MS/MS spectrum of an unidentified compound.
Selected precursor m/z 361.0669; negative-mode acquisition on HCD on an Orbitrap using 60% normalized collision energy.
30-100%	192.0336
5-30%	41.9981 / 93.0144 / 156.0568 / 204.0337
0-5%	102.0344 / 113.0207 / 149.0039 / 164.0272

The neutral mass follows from [M-H]- as 361.0669 + 1.0073 = 362.0742 Da.
68 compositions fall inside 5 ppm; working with C17H13ClF2N4O (-1.2 ppm; RDBE 12).
What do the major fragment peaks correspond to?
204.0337 C10H7ClN3-, loss of C7H5F2NO
192.0336 C9H7ClN3-, loss of C8H5F2NO
156.0568 C9H6N3-, loss of C8H6ClF2NO
93.0144 C6H2F-, loss of C11H10ClFN4O
41.9981 CNO-, loss of C16H12ClF2N3; cyanate
Bond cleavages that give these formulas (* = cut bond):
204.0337 *CCc1nc(-c2ccc(Cl)cc2)n[nH]1
192.0336 *Cc1nc(-c2ccc(Cl)cc2)n[nH]1
156.0568 *Cc1nc(-c2ccc(*)cc2)n[nH]1
The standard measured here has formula C17H13ClF2N4O and structure O=C(NCCc1nc(-c2ccc(Cl)cc2)n[nH]1)c1cc(F)cc(F)c1.
